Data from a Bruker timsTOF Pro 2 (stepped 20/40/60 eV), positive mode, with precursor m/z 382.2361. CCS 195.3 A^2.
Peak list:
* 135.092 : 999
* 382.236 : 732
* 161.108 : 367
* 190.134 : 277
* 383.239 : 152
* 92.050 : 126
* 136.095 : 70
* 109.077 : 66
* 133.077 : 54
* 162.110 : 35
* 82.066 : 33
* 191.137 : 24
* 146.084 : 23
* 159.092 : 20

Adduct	[M+H]+
Formula	C20H27N7O
Smiles	Cc1ccnc(N2CCN(CC(=O)N3CCN(c4cnccn4)CC3)CC2)c1
